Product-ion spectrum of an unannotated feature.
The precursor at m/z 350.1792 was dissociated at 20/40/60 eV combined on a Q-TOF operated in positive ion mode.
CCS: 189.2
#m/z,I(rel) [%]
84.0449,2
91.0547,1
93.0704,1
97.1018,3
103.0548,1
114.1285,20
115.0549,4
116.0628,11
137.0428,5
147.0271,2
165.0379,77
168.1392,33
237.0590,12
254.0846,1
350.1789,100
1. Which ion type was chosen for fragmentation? [M+H]+
2. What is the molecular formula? C19H27NO3S
3. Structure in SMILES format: C(C)(C)C1CCCN1C(=O)CCS(=O)(=O)c1ccc2c(c1)CCC2
